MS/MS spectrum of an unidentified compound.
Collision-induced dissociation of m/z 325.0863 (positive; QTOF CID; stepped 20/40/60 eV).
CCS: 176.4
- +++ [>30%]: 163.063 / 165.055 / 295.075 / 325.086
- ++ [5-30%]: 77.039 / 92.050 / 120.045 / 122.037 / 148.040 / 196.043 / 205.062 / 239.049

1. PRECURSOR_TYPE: [M+H]+
2. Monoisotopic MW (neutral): 324.0780
3. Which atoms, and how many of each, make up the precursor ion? C14H17N2O5S+
4. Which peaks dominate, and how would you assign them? 295.075 C13H15N2O4S+, 239.049 C10H11N2O3S+, 205.062 C10H9N2O3+, 122.037 C7H6O2+, 77.039 C6H5+
5. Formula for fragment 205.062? C10H9N2O3+
6. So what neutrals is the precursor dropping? CH2O (formaldehyde) to 295.075
7. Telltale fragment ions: 77.039 = phenyl
8. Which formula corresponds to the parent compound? C14H16N2O5S
9. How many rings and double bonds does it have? 8
10. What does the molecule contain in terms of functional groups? methoxy; thioether; benzene ring
11. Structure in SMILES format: COc1ccc(-c2nnc(SCC3COCO3)o2)cc1OC
12. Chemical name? 2-(3,4-dimethoxyphenyl)-5-{[(1,3-dioxolan-4-yl)methyl]sulfanyl}-1,3,4-oxadiazole
